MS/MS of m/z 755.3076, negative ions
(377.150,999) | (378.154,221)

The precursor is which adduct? [2M-H]-. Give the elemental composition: C22H22N2O4. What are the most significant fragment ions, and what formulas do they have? 377.150 C22H21N2O4-. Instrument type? Bruker timsTOF Pro 2. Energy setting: 20 eV. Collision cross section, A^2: 275.7.
